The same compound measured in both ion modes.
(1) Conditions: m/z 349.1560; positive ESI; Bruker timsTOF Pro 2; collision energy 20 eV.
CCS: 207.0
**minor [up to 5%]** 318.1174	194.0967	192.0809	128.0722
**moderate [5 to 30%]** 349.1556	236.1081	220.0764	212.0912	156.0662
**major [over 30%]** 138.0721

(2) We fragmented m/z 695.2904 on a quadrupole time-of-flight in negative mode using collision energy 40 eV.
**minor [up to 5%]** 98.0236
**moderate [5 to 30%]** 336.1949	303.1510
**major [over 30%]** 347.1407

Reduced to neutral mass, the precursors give 348.1487 from 349.1560 as [M+H]+; 348.1488 from 695.2904 as [2M-H]-.
- Assigned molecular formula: C18H21FN2O4
- Main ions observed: from the [M+H]+ precursor, 236.1081 C13H15FNO2+, 220.0764 C12H11FNO2+, 212.0912 C10H14NO4+, 138.0721 C8H9FN+, 128.0722 C6H10NO2+
- Please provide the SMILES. CN1C(=O)CC(C(=O)N2CCC(C(=O)O)CC2)C1c1ccc(F)cc1
